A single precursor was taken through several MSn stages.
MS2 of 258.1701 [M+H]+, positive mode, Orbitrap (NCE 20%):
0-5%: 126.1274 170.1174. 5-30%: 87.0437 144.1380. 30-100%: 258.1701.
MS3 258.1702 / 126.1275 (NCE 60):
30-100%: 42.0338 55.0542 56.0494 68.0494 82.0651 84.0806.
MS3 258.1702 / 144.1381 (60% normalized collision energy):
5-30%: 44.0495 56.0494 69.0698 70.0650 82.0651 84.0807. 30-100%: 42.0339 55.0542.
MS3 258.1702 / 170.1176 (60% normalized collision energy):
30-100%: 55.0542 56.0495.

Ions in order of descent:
C13H24NO4+, minus C5H8O4 gives C8H16N+
C13H24NO4+, minus C5H6O3 gives C8H18NO+
C13H24NO4+, minus C4H8O2 gives C9H16NO2+
formula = C13H23NO4
smiles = CCC1(CO)CCN(C(=O)C2COCCO2)CC1
